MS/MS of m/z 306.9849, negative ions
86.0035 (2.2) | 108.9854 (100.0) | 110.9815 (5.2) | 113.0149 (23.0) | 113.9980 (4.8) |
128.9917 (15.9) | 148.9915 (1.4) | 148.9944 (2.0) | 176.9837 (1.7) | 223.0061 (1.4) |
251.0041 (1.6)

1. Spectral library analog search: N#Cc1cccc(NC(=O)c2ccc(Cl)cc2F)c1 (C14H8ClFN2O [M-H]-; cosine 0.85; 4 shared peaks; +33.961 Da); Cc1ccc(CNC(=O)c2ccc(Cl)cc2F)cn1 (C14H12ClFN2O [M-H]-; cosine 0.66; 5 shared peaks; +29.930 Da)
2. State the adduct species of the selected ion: [M-H]-
3. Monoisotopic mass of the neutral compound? 307.9919
4. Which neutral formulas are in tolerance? C14H7Cl2FN2O (+0.7 ppm), C11H4N2O9 (+1.6 ppm), C17H6Cl2N2 (+4.5 ppm); 79 CHNOPSFCl formulas within 10 ppm
5. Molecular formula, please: C14H7Cl2FN2O
6. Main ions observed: 128.9917 C6H3ClF-, 113.0149 C7HN2-, 108.9854 C6H2Cl-
7. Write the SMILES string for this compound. N#Cc1ccc(NC(=O)c2ccc(Cl)cc2F)cc1Cl
8. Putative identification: 4-chloro-N-(3-chloro-4-cyanophenyl)-2-fluorobenzamide
9. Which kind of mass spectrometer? Bruker timsTOF Pro 2
10. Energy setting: 60 eV
11. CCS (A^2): 164.6
